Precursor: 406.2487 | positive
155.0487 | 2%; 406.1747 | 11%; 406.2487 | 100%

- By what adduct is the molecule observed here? [M+H]+
- Neutral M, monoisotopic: 405.2416
- Possible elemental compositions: C25H31N3O2 (-0.5 ppm), C22H35ClF3N (+1.0 ppm), C17H35N5O4S (+1.1 ppm), C20H32ClN7 (+1.6 ppm), C18H36FN5S2 (+4.5 ppm); 23 CHNOPSFCl formulas within 5 ppm
- Which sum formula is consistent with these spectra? C25H31N3O2
- What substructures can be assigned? amide; tertiary amine; benzene ring; piperidine; piperazine; alkyne
- Molecular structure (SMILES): C1CN(C)CCN1CC#CCOC1CCN(C(=O)c2cccc3ccccc23)CC1
- Compound: 1-methyl-4-(4-{[1-(naphthalene-1-carbonyl)piperidin-4-yl]oxy}but-2-yn-1-yl)piperazine
- Instrument: Orbitrap ID-X
- CE: 20% (normalized)
